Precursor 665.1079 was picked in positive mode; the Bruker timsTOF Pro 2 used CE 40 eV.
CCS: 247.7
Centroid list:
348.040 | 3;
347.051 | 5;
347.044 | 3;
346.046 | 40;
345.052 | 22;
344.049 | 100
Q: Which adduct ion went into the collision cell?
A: [2M+Na]+
Q: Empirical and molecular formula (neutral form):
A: C16H16ClNO2S
